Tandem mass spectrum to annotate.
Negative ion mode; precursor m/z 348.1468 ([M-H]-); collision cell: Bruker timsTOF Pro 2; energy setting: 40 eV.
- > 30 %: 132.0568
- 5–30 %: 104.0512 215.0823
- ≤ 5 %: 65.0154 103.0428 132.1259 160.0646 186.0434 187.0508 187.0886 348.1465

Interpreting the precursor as [M-H]- gives M = 348.1468 + 1.0073, i.e. 349.1541 Da.
Candidates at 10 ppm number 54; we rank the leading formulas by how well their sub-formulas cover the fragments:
C19H19N5O2 +0.6 ppm, 100%
C14H22F3N5S -2.1 ppm, 100%
C16H20FN5O3 -2.7 ppm, 100%
C14H20ClN9 +3.0 ppm, 100%
The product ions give C19H19N5O2 and C14H20ClN9 the same support; formula: C19H19N5O2 (+0.6 ppm, RDBE 13).
Annotated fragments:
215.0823 C12H11N2O2-, loss of C7H7N3
132.0568 C7H6N3-, loss of C12H12N2O2
104.0512 C7H6N-, loss of C12H12N4O2
Annotated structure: N-(1-ethyl-2-oxo-1,2,3,4-tetrahydroquinolin-6-yl)-5-methylpyrazolo[1,5-a]pyrimidine-6-carboxamide (C19H19N5O2), C1Cc2cc(NC(=O)c3cn4nccc4nc3C)ccc2N(CC)C1=O
